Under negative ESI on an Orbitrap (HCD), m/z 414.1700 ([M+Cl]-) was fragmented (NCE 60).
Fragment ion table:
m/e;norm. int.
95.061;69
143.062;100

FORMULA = C21H25N5O2
FRAGMENTS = 143.062 C9H7N2-; 95.061 C5H7N2-
SMILES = C1C(Cn2ccnc2-c2ccccc2)CC(NC(=O)Cc2cc(C)[nH]n2)C1O
